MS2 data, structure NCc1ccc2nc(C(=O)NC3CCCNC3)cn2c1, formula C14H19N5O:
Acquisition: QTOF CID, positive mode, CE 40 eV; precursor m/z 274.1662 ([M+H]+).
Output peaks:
{"msms": [[84.0813,38,"C5H10N+"],[92.0501,3,"C6H6N+"],[119.0611,5,"C7H7N2+"],[146.0719,4,"C8H8N3+"],[174.0664,100,"C9H8N3O+"],[175.0505,36],[191.0933,3,"C9H11N4O+"],[192.0775,5],[257.1410,3,"C14H17N4O+"]]}
CCS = 251.3
